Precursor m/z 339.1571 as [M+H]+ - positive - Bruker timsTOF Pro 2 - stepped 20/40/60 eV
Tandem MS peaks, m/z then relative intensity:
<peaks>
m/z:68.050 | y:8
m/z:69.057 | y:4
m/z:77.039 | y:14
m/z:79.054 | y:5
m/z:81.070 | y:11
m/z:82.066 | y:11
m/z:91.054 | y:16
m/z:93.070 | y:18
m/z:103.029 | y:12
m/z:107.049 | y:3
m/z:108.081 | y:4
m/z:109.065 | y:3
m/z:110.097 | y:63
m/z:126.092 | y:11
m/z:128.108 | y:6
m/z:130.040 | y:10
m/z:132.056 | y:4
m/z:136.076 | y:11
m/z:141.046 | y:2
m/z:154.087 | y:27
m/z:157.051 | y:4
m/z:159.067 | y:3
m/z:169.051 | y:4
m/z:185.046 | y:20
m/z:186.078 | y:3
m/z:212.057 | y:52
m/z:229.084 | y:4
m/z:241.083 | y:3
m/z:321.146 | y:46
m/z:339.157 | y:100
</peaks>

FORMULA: C17H18N6O2
SMILES: N(C(=O)N1CCC2CCC(O)C21)c1cnn(-c2ncccc2C#N)c1
